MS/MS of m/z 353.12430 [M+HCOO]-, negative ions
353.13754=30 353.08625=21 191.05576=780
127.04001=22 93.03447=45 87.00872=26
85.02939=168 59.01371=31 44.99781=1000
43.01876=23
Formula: C16H20O6
Precursor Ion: C17H21O8-
Fragments: 93.03447 C6H5O-, 85.02939 C4H5O2-, 59.01371 C2H3O2-, 44.99781 CHO2-
Class: Terpene lactones
Groups: ester; lactone; alcohol; methoxy
Name: 12-Methoxyvernolepin
Smiles: C=CC12COC(=O)C(=C)C1C(O)C(C(=C)C(=O)OC)C(O)C2
Reported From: Baccharoides lasiopus
Instrument: Orbitrap ID-X, MSn scans merged into one pseudo-MS2
Collision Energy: stepped or merged NCE 15/20/40/60
